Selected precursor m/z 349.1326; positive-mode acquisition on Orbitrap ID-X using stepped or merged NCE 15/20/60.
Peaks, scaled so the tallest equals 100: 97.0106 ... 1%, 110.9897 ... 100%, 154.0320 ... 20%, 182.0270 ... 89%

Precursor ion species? [M+H]+
So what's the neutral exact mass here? 348.1256
Precursor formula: C16H21N4O3S+
What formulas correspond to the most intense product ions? 182.0270 C8H8NO2S+; 154.0320 C7H8NOS+; 110.9897 C5H3OS+
Label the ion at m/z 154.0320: C7H8NOS+
Loss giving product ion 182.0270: C8H13N3O
Anyone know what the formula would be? C16H20N4O3S
Compute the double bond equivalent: 9
What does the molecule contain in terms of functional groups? amide; piperidine; thiophene
SMILES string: Cc1noc(C2CCN(C(=O)CN(C)C(=O)c3cccs3)CC2)n1
